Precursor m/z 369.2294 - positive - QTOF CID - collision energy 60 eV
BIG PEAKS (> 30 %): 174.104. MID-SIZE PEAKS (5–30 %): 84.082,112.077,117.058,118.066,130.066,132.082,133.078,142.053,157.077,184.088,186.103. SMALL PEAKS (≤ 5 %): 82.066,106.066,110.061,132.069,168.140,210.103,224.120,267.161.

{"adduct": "[M+H]+", "formula": "C21H28N4O2", "smiles": "Cc1cc(NC(=O)C2CCCN(C(=O)C(C)(C)C)C2)nn1-c1ccccc1"}
